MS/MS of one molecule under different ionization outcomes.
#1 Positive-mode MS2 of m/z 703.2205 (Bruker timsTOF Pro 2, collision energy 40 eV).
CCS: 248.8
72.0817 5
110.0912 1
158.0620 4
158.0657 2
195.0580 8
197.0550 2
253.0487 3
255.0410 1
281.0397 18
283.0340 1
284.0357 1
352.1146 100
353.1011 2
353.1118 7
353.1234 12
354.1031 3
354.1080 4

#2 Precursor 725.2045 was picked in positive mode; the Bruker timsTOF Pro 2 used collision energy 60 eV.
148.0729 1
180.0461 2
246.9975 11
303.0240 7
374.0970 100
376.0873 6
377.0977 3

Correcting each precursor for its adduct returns 351.1066 from 703.2205 as [2M+H]+, 351.1076 from 725.2045 as [2M+Na]+.
1. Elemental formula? C16H21N3O2S2
2. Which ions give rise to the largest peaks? from the [2M+Na]+ precursor, 374.0970 C16H21N3NaO2S2+; 246.9975 C9H8N2NaOS2+
3. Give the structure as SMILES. O=C(C(C)SCc1nc2sc(C)c(C)c2c(=O)[nH]1)N1CCCC1
